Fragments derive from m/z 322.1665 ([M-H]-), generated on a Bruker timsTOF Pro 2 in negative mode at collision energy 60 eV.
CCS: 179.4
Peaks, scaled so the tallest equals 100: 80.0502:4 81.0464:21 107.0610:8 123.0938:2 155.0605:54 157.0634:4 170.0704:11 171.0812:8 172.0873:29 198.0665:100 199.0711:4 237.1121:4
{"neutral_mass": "323.1746", "precursor_ion": "C18H20N5O-", "formula": "C18H21N5O", "rdbe": "11", "smiles": "Cc1ccc(-c2ncc[nH]2)cc1NC(=O)c1cc(C)n(C(C)C)n1", "name": "N-[5-(1H-imidazol-2-yl)-2-methylphenyl]-5-methyl-1-(propan-2-yl)-1H-pyrazole-3-carboxamide"}
